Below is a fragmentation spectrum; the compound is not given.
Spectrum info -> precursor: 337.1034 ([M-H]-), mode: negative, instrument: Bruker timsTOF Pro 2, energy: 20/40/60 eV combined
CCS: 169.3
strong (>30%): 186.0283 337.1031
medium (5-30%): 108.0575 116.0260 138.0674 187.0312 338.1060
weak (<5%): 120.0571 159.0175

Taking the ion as [M-H]-, the neutral mass is 337.1034 + 1.0073 = 338.1107 Da.
Accurate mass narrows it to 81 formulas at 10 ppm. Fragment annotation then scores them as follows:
C9H19FN8OS2 -0.2 ppm, 95%
C14H13F3N6O +1.1 ppm, 95%
C10H15N10O2P -3.0 ppm, 95%
The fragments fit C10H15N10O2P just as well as C14H13F3N6O, but the true formula is C14H13F3N6O (+1.1 ppm, RDBE 10).
Product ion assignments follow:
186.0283 C7H3F3N3-, loss of C7H9N3O
159.0175 C6H2F3N2-, loss of C8H10N4O
138.0674 C6H8N3O-, loss of C8H4F3N3
Likely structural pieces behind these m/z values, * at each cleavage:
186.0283 *Nc1nc(C(F)(F)F)ccc1C#N
159.0175 *Nc1nc(C(F)(F)F)ccc1*
138.0674 *C1CCOC1c1ncn[nH]1
Pretty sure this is 2-({[(2S,3S)-2-(1H-1,2,4-triazol-5-yl)oxolan-3-yl]methyl}amino)-6-(trifluoromethyl)pyridine-3-carbonitrile, C14H13F3N6O, SMILES c1(C#N)ccc(C(F)(F)F)nc1NCC1CCOC1c1ncn[nH]1.
